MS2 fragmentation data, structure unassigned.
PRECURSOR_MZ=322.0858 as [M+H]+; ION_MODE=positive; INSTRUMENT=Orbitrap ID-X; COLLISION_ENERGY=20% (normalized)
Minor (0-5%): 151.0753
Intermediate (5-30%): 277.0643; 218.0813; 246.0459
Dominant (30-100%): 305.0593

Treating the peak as [M+H]+ leaves a neutral of 322.0858 - 1.0073 = 321.0785 Da.
Considering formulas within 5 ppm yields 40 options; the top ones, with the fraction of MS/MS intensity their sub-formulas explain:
C12H9F2N7O2 -0.2 ppm, 96%
C8H14F3N3O7 +0.4 ppm, 96%
C14H15N3O4S +0.6 ppm, 100%
Given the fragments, C14H15N3O4S is the most plausible formula (+0.6 ppm; RDBE 9).
Fragment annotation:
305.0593 C14H13N2O4S+, loss of ammonia (H3N)
277.0643 C13H13N2O3S+, loss of formamide (or NH3 + CO) (CH3NO)
246.0459 C12H10N2O2S+, loss of C2H6NO2
These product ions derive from COc1ccc(OC)c(-c2cc(=O)[nH]c(=S)n2CC(N)=O)c1, molecular formula C14H15N3O4S.
